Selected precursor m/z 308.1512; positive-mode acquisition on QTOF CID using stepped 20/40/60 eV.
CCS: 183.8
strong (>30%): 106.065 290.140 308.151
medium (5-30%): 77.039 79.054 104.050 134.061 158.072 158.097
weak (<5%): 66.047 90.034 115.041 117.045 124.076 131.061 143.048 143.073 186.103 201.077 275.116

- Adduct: [M+H]+
- Suggest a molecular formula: C17H17N5O
- Can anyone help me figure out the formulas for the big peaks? 290.140 C17H16N5+; 158.072 C9H8N3+; 134.061 C8H8NO+; 106.065 C7H8N+; 104.050 C7H6N+; 79.054 C6H7+; 77.039 C6H5+
- Proposed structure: CCc1ccnc(C(=O)Nc2cccc(-c3ncn(C)n3)c2)c1
